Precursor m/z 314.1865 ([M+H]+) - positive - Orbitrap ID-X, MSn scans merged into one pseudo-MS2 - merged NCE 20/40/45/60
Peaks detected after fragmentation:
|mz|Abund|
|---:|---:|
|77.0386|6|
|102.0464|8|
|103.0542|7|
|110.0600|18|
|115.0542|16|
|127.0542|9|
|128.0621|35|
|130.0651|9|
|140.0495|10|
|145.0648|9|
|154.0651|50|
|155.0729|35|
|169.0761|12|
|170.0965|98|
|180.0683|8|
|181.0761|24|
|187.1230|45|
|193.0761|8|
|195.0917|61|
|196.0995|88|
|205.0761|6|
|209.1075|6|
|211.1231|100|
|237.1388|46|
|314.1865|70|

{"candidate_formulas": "C18H23N3O2 (+0.6 ppm), C15H24FN3O3 (-3.0 ppm), C13H23F4N3O (+4.8 ppm); 13 CHNOPSFCl formulas within 5 ppm", "formula": "C18H23N3O2", "precursor_ion": "C18H24N3O2+", "smiles": "Cc1cc(C)c2ccnc(N3CC(O)C(CC(N)=O)C3)c2c1C"}
